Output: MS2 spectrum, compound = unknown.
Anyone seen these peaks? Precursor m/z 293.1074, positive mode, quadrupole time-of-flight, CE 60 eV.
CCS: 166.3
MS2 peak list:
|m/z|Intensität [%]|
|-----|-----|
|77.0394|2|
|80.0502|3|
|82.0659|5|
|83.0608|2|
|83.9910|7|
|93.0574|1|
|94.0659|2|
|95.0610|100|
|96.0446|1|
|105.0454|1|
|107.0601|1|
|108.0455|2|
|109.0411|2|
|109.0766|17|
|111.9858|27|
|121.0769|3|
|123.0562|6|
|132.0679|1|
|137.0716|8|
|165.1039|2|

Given [M+H]+, one obtains M = 293.1074 - 1.0073 = 292.1001 Da.
Accurate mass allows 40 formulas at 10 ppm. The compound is C13H16N4O2S (+2.5 ppm, 8 rings plus double bonds).
Subformula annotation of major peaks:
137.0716 C7H9N2O+, loss of C6H8N2OS
123.0562 C6H7N2O+, loss of C7H10N2OS
111.9858 C4H2NOS+, loss of C9H15N3O
109.0766 C6H9N2+, loss of C7H8N2O2S
95.0610 C5H7N2+, loss of C8H10N2O2S
83.9910 C3H2NS+, loss of C10H15N3O2
82.0659 C5H8N+, loss of C8H9N3O2S
Fragment-to-structure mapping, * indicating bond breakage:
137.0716 *CCOC(*)c1cnn(C)c1
123.0562 *COC(*)c1cnn(C)c1
111.9858 *C(=O)c1cscn1
95.0610 *C(*)c1cnn(C)c1
Correct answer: Cn1cc(C2OCCCC2NC(=O)c2cscn2)cn1 with formula C13H16N4O2S
